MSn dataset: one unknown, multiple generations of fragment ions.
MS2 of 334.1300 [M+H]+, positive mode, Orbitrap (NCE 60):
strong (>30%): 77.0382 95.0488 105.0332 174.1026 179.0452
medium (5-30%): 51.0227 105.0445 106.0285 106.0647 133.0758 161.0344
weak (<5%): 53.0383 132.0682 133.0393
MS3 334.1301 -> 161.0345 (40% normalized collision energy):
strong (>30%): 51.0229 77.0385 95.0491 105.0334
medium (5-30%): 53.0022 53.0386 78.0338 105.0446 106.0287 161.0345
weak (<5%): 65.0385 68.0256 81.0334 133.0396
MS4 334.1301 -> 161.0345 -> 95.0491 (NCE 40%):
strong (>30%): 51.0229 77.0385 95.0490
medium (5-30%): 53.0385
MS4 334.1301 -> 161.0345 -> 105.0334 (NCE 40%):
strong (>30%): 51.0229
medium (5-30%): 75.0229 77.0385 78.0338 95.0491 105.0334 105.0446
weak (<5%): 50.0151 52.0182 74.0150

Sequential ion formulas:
C18H16N5O2+ -(C10H11N3)-> C8H5N2O2+ -(CN2O)-> C7H5O+
formula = C18H15N5O2
smiles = Cc1ccn(-c2cccc(NC(=O)c3cc(-c4ccoc4)n[nH]3)c2)n1
